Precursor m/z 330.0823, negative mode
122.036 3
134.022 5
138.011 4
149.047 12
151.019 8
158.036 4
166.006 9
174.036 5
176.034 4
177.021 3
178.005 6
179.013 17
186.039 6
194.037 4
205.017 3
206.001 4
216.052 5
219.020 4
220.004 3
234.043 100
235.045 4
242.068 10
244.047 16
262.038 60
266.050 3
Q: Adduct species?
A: [M-H]-
Q: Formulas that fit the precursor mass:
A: C12H12F3N5O3 (+1.1 ppm), C9H14ClN9O3 (-3.7 ppm), C10H20ClFN3O4P (+9.6 ppm); 66 CHNOPSFCl formulas within 10 ppm
Q: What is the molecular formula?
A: C12H12F3N5O3
Q: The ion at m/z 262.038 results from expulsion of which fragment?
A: C2H6F2
Q: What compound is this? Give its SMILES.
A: N1(C(=O)c2n[nH]c3c(=O)n(C)cnc23)CCOCC1C(F)(F)F
Q: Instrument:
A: Bruker timsTOF Pro 2
Q: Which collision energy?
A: 40 eV
Q: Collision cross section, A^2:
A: 170.8
